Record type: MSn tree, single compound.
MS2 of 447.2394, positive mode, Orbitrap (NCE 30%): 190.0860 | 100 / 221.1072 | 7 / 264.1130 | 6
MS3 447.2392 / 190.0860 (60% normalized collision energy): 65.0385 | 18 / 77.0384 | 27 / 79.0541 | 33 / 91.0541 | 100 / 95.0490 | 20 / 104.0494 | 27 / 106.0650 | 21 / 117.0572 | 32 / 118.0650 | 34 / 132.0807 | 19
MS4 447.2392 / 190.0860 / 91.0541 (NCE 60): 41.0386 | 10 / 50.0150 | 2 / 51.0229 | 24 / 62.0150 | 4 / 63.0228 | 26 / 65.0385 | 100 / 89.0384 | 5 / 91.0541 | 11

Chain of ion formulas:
C26H31N4O3+, minus C15H19N3O gives C11H12NO2+
Which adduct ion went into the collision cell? [M+H]+. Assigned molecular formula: C26H30N4O3. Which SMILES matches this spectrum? Cc1nc2ccccc2c(=O)n1CC1CCN(C(=O)c2ccc(N3CCOCC3)cc2)CC1.
